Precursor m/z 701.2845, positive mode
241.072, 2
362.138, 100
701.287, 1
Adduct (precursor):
[2M+Na]+
Give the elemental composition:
C20H21NO4
Instrument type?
Bruker timsTOF Pro 2
Which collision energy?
20/40/60 eV combined
Collision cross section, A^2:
264.3
